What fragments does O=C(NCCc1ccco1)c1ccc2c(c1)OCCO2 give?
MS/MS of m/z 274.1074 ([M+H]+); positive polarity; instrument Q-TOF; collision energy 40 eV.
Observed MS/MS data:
strong (>30%): 163.040 137.061 95.050 135.045
medium (5-30%): 107.014 93.034
weak (<5%): 180.066 67.056
CCS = 161.8
